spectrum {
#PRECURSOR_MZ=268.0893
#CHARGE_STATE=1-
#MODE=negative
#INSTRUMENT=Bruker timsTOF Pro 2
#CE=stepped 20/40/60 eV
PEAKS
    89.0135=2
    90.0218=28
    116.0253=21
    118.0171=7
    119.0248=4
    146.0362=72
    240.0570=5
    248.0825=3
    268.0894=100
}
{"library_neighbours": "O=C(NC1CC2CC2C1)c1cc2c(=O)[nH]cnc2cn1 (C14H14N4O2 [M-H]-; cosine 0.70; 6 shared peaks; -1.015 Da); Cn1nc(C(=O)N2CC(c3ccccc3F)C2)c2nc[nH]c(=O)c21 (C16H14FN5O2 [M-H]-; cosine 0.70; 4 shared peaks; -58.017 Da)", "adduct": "[M-H]-", "candidate_formulas": "C15H12FN3O (+0.5 ppm), C11H21Cl2NO2 (+6.1 ppm), C10H15N5O2S (+7.2 ppm), C10H18F2NO3P (-9.9 ppm); 21 CHNOPSFCl formulas within 10 ppm", "formula": "C15H12FN3O", "smiles": "C1(c2ccccc2F)CCN1C(=O)c1c[nH]c(C#N)c1"}
